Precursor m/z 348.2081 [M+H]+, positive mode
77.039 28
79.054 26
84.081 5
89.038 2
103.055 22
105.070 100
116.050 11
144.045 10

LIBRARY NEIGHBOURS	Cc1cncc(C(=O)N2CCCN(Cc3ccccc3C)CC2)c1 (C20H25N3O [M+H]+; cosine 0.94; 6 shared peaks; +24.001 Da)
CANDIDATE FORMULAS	C14H27ClFN7 (+2.2 ppm), C22H25N3O (+3.1 ppm), C12H23F2N9O (+4.2 ppm); 27 CHNOPSFCl formulas within 10 ppm
FORMULA	C22H25N3O
FRAGMENTS	144.045 C9H6NO+, 116.050 C8H6N+, 105.070 C8H9+, 103.055 C8H7+, 84.081 C5H10N+, 79.054 C6H7+, 77.039 C6H5+
RDBE	12
SMILES	CC(c1ccccc1)N1CCC(NC(=O)c2cccc(CC#N)c2)CC1
INSTRUMENT	Bruker timsTOF Pro 2
COLLISION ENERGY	60 eV
CCS	190.1
